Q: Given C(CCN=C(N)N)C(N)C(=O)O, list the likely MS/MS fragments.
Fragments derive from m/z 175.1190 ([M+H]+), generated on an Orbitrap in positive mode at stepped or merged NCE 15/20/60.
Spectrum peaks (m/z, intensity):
43.0289 4
60.0554 30
70.0648 100
112.0867 3
116.0703 26
130.0972 11
158.0921 11
175.1188 80
